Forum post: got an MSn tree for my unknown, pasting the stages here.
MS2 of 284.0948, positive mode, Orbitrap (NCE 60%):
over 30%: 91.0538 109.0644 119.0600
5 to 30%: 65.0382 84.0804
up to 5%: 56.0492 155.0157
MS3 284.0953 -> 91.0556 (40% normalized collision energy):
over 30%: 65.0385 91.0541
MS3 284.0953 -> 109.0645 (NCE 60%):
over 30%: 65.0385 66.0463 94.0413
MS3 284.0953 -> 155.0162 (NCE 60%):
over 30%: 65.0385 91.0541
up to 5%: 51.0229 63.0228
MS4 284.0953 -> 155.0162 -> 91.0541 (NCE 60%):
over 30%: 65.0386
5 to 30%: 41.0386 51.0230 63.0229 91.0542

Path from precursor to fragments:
C13H18NO4S+ -(C6H11NO2)-> C7H7O2S+ -(O2S)-> C7H7+
PRECURSOR_TYPE: [M+H]+
Chemical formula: C13H17NO4S
Tentative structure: Cc1ccc(S(=O)(=O)N2CCCCC2C(=O)O)cc1
